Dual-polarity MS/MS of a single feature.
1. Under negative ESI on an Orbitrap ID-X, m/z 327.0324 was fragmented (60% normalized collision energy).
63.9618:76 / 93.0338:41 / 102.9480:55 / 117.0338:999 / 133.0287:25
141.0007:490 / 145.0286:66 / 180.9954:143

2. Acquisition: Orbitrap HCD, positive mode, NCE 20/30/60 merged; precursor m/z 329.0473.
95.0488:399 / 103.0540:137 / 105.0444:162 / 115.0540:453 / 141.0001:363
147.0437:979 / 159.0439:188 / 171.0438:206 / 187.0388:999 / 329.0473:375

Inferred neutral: 328.0397 from 327.0324 as [M-H]-, 328.0400 from 329.0473 as [M+H]+
- Chemical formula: C17H12O5S
- MS2 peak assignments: from the [M-H]- precursor, 180.9954 C8H5O3S-; 145.0286 C9H5O2-; 141.0007 C6H5O2S-; 117.0338 C8H5O-; 63.9618 O2S-
- Deduced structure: O=C(CS(=O)(=O)c1ccccc1)c1cc2ccccc2oc1=O
